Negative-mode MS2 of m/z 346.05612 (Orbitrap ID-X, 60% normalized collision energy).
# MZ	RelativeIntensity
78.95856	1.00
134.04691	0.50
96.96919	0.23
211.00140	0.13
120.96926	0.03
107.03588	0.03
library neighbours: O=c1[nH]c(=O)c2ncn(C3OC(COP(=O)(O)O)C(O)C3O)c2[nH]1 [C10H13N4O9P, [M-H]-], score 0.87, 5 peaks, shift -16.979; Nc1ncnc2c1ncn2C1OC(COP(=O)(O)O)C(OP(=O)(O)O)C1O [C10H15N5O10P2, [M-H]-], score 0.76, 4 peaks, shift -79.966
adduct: [M-H]-
formula: C10H14N5O7P
diagnostic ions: 134.04691 = deprotonated adenine; 96.96919 = dihydrogen phosphate; 78.95856 = metaphosphate
np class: Carbohydrates; Nucleosides; Purine nucleos(t)ides
smiles: Nc1ncnc2c1ncn2C1OC(CO)C(OP(=O)(O)O)C1O
name: 3'-Adenylic acid
